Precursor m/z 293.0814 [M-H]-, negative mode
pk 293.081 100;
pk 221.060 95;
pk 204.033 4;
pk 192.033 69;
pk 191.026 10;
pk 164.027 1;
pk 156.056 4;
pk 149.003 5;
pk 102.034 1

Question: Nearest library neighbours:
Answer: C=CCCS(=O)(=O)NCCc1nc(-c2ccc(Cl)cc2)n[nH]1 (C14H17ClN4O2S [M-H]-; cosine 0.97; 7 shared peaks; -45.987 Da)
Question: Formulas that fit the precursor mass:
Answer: C13H15ClN4O2 (+1.1 ppm), C10H15F5O4 (-1.3 ppm), C11H14N6O2S (-4.1 ppm), C13H17F3O2S (-5.0 ppm), C8H15FN6O3S (-8.0 ppm); 47 CHNOPSFCl formulas within 10 ppm
Question: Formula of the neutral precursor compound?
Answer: C13H15ClN4O2
Question: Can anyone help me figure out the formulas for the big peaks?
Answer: 221.060 C10H10ClN4-, 204.033 C10H7ClN3-, 192.033 C9H7ClN3-, 156.056 C9H6N3-
Question: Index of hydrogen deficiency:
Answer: 8
Question: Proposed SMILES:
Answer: COCC(=O)NCCc1nc(-c2ccc(Cl)cc2)n[nH]1
Question: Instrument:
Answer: Bruker timsTOF Pro 2
Question: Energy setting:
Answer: stepped 20/40/60 eV
Question: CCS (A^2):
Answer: 169.9
